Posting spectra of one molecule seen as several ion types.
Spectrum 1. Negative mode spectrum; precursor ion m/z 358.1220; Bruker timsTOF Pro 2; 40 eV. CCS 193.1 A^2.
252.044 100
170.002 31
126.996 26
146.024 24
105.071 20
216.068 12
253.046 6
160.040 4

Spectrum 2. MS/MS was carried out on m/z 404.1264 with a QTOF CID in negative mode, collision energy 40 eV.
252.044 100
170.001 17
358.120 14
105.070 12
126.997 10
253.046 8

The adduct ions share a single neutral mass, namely 359.1293 from 358.1220 as [M-H]-; 359.1282 from 404.1264 as [M+HCOO]-.
Formula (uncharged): C20H22ClNO3. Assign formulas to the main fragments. from the [M+HCOO]- precursor, 358.120 C20H21ClNO3-, 252.044 C12H11ClNO3-, 170.001 C7H5ClNO2-, 126.997 C6H4ClO-, 105.070 C8H9-. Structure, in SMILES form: Cc1cccc(CC2(O)CCN(C(=O)c3cc(O)ccc3Cl)CC2)c1.
